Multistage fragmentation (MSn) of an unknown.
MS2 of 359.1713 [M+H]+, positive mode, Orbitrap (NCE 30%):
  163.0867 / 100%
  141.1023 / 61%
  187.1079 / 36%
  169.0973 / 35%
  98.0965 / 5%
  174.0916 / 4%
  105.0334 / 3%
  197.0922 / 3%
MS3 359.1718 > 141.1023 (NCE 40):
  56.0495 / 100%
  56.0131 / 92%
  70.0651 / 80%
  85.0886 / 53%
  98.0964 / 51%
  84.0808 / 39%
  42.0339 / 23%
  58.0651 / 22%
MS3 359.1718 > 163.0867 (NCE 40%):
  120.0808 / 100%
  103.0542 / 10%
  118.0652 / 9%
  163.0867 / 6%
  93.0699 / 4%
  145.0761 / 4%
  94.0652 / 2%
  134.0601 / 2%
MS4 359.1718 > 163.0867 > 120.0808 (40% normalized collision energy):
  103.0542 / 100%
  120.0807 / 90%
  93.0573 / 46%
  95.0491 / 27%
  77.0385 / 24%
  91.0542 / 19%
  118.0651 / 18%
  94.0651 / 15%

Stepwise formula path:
C18H23N4O4+ -(C11H10N2O3)-> C7H13N2O+
C18H23N4O4+ -(C9H12N2O3)-> C9H11N2O+ -(CHNO)-> C8H10N+
Top-ranked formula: C18H22N4O4. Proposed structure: CCC1(CC)NC(=O)N(CC(=O)Nc2ccc3c(c2)C(=O)NCC3)C1=O.
